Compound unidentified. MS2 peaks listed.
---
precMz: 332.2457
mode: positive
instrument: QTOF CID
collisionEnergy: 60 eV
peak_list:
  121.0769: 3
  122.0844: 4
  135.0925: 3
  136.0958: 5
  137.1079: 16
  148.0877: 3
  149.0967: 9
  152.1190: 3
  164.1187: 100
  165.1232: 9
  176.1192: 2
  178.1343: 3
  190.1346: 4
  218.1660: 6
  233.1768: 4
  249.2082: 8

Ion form [M+H]+; neutral M computed as 332.2457 - 1.0073 = 331.2384.
8 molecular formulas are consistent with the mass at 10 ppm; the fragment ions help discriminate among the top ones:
C15H30FN5O2 +0.2 ppm, 20%
C16H34N3O2P -1.3 ppm, 13%
C18H29N5O +3.7 ppm, 93%
C15H33N5OS -6.5 ppm, 13%
C17H33NO5 +7.7 ppm, 7%
Formula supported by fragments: C18H29N5O, +3.7 ppm, RDBE 7.
Main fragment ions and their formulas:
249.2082 C14H25N4+, loss of C4H5NO
233.1768 C13H21N4+, loss of C5H9NO
218.1660 C13H20N3+, loss of C5H10N2O
190.1346 C11H16N3+, loss of C7H14N2O
164.1187 C9H14N3+, loss of C9H16N2O
137.1079 C8H13N2+, loss of C10H17N3O
122.0844 C7H10N2+, loss of C11H20N3O
The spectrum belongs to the C18H29N5O compound Cc1cc(N2CCC(N(C)C(=O)NC3CC3)CC2)nc(C(C)C)n1.
